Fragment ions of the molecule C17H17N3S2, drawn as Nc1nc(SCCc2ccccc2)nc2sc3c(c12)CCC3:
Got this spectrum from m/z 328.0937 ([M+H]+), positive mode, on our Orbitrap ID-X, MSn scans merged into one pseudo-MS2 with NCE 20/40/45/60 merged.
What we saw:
44.979 (4, CHS+), 51.023 (16), 77.038 (15, C6H5+), 79.054 (12, C6H7+), 95.049 (11), 103.054 (13, C8H7+), 105.070 (73, C8H9+), 129.045 (7), 136.021 (2), 163.032 (20), 165.048 (4), 190.043 (12, C9H8N3S+), 207.004 (9, C9H7N2S2+), 224.031 (64, C9H10N3S2+), 328.093 (100, C17H18N3S2+)
